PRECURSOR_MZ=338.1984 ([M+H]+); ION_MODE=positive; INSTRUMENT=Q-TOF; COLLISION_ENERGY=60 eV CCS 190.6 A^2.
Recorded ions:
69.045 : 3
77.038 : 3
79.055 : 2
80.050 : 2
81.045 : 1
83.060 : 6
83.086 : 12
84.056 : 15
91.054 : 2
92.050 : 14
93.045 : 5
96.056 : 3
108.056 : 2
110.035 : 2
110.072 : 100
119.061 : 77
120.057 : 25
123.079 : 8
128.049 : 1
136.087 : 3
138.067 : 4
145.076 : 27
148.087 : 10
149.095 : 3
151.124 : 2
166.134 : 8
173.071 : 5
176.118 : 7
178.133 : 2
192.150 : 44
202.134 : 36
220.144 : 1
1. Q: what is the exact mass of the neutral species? 337.1903
2. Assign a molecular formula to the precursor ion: C19H24N5O+
3. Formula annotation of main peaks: 192.150 C11H18N3+, 119.061 C7H7N2+, 110.072 C5H8N3+
4. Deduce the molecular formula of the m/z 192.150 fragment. C11H18N3+
5. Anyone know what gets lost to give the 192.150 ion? C8H6N2O
6. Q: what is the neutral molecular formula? C19H23N5O
7. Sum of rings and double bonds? 11
8. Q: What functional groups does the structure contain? amide, benzene ring, imidazole, pyrazole
9. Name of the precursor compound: 2-(1H-1,3-benzodiazol-1-yl)-N-(5-cyclohexyl-1H-pyrazol-3-yl)propanamide
10. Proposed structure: CC(C(=O)Nc1cc(C2CCCCC2)[nH]n1)n1cnc2ccccc21
